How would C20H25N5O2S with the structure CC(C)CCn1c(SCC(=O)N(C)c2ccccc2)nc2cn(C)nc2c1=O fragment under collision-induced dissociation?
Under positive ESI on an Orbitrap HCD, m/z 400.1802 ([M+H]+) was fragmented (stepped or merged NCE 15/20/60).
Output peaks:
{400.1801, 10}
{293.1068, 100}
{223.0285, 35}
{195.0335, 14}
{184.0176, 2}
{154.0610, 51}
{136.0505, 8}
{108.0555, 3}
